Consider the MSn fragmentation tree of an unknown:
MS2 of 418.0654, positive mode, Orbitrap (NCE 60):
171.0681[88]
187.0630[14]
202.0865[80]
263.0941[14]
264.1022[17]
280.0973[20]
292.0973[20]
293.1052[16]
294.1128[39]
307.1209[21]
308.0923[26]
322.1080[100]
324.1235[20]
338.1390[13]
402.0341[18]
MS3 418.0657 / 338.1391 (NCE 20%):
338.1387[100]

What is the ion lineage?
C20H21BrNO4+, minus BrH gives C20H20NO4+
adduct	[M+H]+
formula	C20H20BrNO4
smiles	COc1cc(Br)c(Cc2nccc3cc(OC)c(OC)cc23)cc1OC
name	1-(2-bromo-4,5-dimethoxybenzyl)-6,7-dimethoxyisoquinoline
